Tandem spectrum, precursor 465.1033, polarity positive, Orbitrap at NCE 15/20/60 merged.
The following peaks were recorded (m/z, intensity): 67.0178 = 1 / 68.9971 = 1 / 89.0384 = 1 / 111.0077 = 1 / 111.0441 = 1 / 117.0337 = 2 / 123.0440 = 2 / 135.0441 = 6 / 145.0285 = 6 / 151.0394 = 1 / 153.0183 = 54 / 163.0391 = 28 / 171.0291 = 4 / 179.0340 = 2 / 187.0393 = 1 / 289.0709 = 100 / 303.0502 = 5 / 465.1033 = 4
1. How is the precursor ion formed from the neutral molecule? [M+H]+
2. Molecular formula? C21H20O12
3. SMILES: O=C1CC(c2ccc(O)c(O)c2)Oc2cc(OC3OC(C(=O)O)C(O)C(O)C3O)cc(O)c21
4. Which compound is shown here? Eriodictyol 7-O-glucuronide
5. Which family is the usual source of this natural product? Asteraceae
